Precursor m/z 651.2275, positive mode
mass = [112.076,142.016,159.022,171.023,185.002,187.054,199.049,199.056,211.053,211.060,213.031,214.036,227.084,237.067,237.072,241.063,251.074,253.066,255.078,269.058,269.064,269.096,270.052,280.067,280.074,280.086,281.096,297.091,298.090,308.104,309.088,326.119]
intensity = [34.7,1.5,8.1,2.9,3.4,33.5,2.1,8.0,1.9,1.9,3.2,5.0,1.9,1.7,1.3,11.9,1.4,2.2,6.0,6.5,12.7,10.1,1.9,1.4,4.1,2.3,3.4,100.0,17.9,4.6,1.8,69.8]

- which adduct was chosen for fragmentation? [2M+H]+
- Formula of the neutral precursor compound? C14H19N3O4S
- Ion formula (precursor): C28H39N6O8S2+
- Which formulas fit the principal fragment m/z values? 297.091 C13H17N2O4S+; 241.063 C10H13N2O3S+; 185.002 C6H5N2O3S+; 159.022 C5H7N2O2S+; 112.076 C6H10NO+
- Structure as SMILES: CCOC(=O)c1sc(NC(=O)C2(C)CCC(=O)NC2)nc1C
- Assigned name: ethyl 4-methyl-2-(3-methyl-6-oxopiperidine-3-amido)-1,3-thiazole-5-carboxylate
- MS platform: Bruker timsTOF Pro 2
- Energy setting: 60 eV
- CCS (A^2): 227.7
